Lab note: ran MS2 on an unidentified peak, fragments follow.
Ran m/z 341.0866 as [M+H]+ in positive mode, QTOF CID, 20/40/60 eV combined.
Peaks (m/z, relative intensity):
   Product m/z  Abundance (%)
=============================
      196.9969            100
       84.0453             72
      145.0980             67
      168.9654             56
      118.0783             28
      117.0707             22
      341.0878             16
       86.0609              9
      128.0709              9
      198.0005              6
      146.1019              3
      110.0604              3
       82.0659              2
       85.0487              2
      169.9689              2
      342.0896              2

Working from [M+H]+: M = 341.0866 - 1.0073 = 340.0793 Da.
Elemental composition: C15H21BrN2O2, +2.0 ppm, RDBE 6.
Explaining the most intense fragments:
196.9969 C9H10Br+, loss of C6H12N2O2
145.0980 C6H13N2O2+, loss of C9H9Br
128.0709 C6H10NO2+, loss of C9H12BrN
118.0783 C9H10+, loss of C6H12BrN2O2
117.0707 C9H9+, loss of C6H13BrN2O2
86.0609 C4H8NO+, loss of C11H14BrNO
84.0453 C4H6NO+, loss of C11H16BrNO
Assign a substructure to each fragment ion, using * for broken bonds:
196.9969 *C(C)(C)c1ccc(Br)cc1
145.0980 *NC(=O)CC1CNCCO1
128.0709 *C(=O)CC1CNCCO1
118.0783 *c1ccc(C(*)(C)C)cc1
Structure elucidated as CC(C)(NC(=O)CC1CNCCO1)c1ccc(Br)cc1; its formula is C15H21BrN2O2.
